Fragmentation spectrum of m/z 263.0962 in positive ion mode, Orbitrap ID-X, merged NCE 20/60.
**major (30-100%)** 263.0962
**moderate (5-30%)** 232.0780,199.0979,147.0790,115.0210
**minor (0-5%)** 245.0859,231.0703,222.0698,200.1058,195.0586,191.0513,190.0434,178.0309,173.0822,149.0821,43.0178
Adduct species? [M+H]+
Ion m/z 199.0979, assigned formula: C11H11N4+
If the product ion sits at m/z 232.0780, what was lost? CH3O
Molecular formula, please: C12H14N4OS
Unsaturation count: 8
Identify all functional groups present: alcohol; thioether; pyrimidine
Any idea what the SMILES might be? CC1=C(CCO)SC2=Nc3nc(C)ncc3CN21
Compound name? Thiochrome
